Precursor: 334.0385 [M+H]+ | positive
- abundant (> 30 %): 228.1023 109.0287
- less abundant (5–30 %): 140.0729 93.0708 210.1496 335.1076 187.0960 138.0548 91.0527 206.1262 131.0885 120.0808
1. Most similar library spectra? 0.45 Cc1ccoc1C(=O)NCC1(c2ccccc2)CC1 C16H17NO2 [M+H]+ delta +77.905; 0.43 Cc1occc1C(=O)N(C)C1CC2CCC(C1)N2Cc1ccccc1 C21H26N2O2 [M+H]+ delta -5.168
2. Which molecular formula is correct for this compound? C13H13F2NO3S2
3. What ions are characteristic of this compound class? 91.0527 = benzyl/tropylium
4. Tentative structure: Cc1ccc(OC(F)F)c(CNS(=O)(=O)c2ccsc2)c1
5. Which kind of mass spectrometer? Bruker timsTOF Pro 2
6. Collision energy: stepped 20/40/60 eV
7. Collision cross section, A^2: 177.1
